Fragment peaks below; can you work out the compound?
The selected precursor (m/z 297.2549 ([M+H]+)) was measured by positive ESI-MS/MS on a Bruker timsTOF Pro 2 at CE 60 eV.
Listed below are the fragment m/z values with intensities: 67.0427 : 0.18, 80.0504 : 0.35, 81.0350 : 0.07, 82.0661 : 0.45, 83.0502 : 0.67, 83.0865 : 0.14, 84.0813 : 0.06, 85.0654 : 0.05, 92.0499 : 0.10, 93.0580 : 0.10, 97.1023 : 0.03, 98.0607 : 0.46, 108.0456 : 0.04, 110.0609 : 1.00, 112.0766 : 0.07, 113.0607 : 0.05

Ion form [M+H]+; neutral M computed as 297.2549 - 1.0073 = 296.2476.
Exam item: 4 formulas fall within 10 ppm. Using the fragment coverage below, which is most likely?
C17H32N2O2 +4.2 ppm, 95%
C12H30F2N6 -8.0 ppm, 3%
C22H32 -9.4 ppm, 4%
C10H29FN8O +9.4 ppm, 3%
m/z 110.0609 -> C6H8NO+ (from C17H32N2O2); no match within C22H32.
C17H32N2O2 was retained as the molecular formula: +4.2 ppm, RDBE 3, best fragment agreement.
Fragment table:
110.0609 C6H8NO+, loss of C11H25NO
98.0607 C5H8NO+, loss of C12H25NO
93.0580 C6H7N+, loss of C11H26NO2
92.0499 C6H6N+, loss of C11H27NO2
83.0865 C6H11+, loss of C11H22N2O2
83.0502 C5H7O+, loss of C12H26N2O
82.0661 C5H8N+, loss of C12H25NO2
80.0504 C5H6N+, loss of C12H27NO2
67.0427 C4H5N+, loss of C13H28NO2
The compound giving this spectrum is 3-(methoxymethyl)-N-(3,3,5,5-tetramethylcyclohexyl)pyrrolidine-3-carboxamide, C17H32N2O2, SMILES COCC1(C(=O)NC2CC(C)(C)CC(C)(C)C2)CCNC1.
